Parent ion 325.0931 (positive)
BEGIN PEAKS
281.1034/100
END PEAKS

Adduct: [M+H]+
Formula: C16H12N4O4
Fragments: 281.1034 C15H13N4O2+
Groups: carboxylic acid; benzene ring; pyridine
Smiles: O=C(O)c1nnn(-c2ccc3c(c2)OCCO3)c1-c1ccccn1
Name: 1-(2,3-DIHYDRO-1,4-BENZODIOXIN-6-YL)-5-(PYRIDIN-2-YL)-1H-1,2,3-TRIAZOLE-4-CARBOXYLIC ACID
Instrument: Orbitrap ID-X
Collision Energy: NCE 15%
